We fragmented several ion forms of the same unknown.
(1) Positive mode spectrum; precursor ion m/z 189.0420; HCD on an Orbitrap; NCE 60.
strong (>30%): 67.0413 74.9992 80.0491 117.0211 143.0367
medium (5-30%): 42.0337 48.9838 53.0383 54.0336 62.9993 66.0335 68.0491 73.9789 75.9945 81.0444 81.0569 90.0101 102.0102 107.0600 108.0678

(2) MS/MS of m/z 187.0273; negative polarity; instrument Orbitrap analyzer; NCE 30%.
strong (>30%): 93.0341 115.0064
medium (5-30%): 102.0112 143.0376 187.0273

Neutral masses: 188.0347 from 189.0420 as [M+H]+, 188.0346 from 187.0273 as [M-H]-.
{"formula": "C7H9ClN2O2", "fragments": "from the [M+H]+ precursor, 143.0367 C6H8ClN2+, 117.0211 C4H6ClN2+, 108.0678 C6H8N2+, 107.0600 C6H7N2+, 81.0444 C4H5N2+", "smiles": "Cc1nn(C(C)C(=O)O)cc1Cl", "name": "2-(4-chloro-3-methyl-1H-pyrazol-1-yl)propanoic acid"}
